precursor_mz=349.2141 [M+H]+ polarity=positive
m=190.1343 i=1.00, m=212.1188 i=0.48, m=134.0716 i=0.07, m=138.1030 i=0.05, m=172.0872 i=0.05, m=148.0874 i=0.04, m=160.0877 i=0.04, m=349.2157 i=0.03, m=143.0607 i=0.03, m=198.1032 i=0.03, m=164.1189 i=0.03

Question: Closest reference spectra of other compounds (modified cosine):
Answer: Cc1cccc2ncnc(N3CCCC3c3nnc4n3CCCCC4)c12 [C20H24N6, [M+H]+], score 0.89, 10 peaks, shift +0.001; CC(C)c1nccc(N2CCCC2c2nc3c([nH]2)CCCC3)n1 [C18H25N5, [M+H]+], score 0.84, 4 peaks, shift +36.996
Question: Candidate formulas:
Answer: C20H24N6 (+1.7 ppm), C17H30F2N2OS (+6.1 ppm), C17H28N6S (-8.0 ppm), C12H25FN8O3 (+9.9 ppm); 32 CHNOPSFCl formulas within 10 ppm
Question: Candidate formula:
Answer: C20H24N6
Question: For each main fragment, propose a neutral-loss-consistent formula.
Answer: 212.1188 C13H14N3+; 190.1343 C11H16N3+; 172.0872 C10H10N3+; 160.0877 C9H10N3+; 148.0874 C8H10N3+; 143.0607 C9H7N2+; 138.1030 C7H12N3+; 134.0716 C7H8N3+
Question: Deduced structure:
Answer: Cc1ccc2ncnc(N3CCCC3c3nnc4n3CCCCC4)c2c1
Question: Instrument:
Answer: Bruker timsTOF Pro 2
Question: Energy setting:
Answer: 40 eV
Question: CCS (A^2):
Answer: 187.6
